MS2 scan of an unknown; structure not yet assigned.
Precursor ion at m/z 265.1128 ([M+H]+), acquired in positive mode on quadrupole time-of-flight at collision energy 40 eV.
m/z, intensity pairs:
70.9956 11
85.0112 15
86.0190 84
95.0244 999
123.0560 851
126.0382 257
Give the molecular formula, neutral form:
C12H16N4OS
Hydrogen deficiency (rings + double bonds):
7
What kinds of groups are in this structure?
amide; pyrazole; thiazole
Annotation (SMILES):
CCn1cc(C(=O)NCc2nc(C)c(C)s2)cn1
